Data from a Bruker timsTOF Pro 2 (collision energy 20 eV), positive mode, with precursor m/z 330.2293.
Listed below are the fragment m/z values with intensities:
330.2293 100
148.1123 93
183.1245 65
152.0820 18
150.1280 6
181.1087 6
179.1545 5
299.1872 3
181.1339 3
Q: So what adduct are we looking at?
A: [M+H]+
Q: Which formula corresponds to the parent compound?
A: C18H27N5O
Q: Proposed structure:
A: Cc1nc(C(C)C)ccc1CN(C)CC1OCCC1c1ncn[nH]1
